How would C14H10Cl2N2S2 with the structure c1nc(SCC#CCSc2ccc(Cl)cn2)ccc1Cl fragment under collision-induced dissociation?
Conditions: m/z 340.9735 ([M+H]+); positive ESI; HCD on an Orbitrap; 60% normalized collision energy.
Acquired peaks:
M/Z, Intensity, assignment
195.998, 1.000, C9H7ClNS+
164.026, 0.368, 
161.029, 0.200, C9H7NS+
160.021, 0.077, C9H6NS+
152.026, 0.052, 
151.018, 0.088, 
117.057, 0.078, 
